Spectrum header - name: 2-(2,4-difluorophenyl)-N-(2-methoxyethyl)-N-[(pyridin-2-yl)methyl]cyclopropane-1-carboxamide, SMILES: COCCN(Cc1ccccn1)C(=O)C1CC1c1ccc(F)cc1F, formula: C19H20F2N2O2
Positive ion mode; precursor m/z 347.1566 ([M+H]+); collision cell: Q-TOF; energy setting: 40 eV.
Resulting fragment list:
92.050 ... 20 = C6H6N+
127.036 ... 14 = C7H5F2+
133.046 ... 33
135.092 ... 79 = C8H11N2+
151.036 ... 8 = C9H5F2+
153.052 ... 100 = C9H7F2+
161.040 ... 9 = C10H6FO+
163.036 ... 76 = C10H5F2+
167.119 ... 57
181.046 ... 98 = C10H7F2O+
191.043 ... 14
315.132 ... 5 = C18H17F2N2O+
